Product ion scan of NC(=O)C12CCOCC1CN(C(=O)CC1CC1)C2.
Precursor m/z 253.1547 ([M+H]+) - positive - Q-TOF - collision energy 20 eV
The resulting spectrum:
83.0470 4
126.0917 82 <C7H12NO+>
154.0872 4 <C8H12NO2+>
169.0973 33 <C8H13N2O2+>
171.1129 100 <C8H15N2O2+>
197.0951 7
208.1343 16 <C12H18NO2+>
253.1555 89 <C13H21N2O3+>
Collision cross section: 155.5
